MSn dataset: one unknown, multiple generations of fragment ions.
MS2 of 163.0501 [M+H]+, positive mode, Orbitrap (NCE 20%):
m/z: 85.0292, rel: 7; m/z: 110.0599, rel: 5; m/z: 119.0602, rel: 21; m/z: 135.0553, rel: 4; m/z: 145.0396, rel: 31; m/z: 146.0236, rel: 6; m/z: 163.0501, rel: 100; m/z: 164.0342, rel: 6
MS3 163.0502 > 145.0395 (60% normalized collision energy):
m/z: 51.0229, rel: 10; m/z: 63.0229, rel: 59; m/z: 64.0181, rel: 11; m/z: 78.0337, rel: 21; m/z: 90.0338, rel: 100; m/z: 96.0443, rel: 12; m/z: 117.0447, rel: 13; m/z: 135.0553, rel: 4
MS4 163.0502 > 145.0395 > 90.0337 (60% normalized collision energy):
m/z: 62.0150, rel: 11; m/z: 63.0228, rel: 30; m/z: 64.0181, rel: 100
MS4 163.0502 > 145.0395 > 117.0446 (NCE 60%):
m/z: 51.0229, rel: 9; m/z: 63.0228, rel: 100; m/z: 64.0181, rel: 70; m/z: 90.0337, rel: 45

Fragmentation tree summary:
C8H7N2O2+ -(H2O)-> C8H5N2O+ -(C2HNO)-> C6H4N+
C8H7N2O2+ -(H2O)-> C8H5N2O+ -(CO)-> C7H5N2+
1. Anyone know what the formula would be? C8H6N2O2
2. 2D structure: O=C(O)c1cnn2ccccc12
